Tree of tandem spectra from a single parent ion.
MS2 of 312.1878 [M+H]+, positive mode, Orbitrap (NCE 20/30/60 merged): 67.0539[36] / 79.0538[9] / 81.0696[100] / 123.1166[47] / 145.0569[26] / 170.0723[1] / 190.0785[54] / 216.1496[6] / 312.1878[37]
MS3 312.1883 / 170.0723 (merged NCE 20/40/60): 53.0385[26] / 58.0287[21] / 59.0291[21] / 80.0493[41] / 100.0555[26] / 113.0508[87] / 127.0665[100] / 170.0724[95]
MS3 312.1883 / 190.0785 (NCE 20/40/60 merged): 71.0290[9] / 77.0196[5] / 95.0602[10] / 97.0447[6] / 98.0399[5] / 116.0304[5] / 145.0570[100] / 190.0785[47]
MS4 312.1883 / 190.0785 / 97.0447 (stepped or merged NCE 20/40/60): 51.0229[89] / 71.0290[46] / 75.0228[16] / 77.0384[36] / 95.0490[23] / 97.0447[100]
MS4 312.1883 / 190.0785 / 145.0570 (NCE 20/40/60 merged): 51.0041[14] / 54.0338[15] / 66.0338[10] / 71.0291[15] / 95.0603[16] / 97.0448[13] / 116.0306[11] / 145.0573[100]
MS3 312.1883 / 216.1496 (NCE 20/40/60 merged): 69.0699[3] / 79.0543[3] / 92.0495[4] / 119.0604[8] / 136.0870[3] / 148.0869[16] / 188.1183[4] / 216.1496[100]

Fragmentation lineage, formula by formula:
C16H24F2N3O+, minus C9H15F gives C7H9FN3O+
C16H24F2N3O+, minus C9H14 gives C7H10F2N3O+, minus CH3NO gives C6H7F2N2+
C16H24F2N3O+, minus C3H6F2O gives C13H18N3+
{"formula": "C16H23F2N3O", "name": "Acetamide, N-(1-bicyclo[2.2.1]hept-2-ylethyl)-2-(3-difluoromethyl-5-methylpyrazol-1-yl)-", "smiles": "CC(NC(=O)Cn1nc(C(F)F)cc1C)C1CC2CCC1C2"}
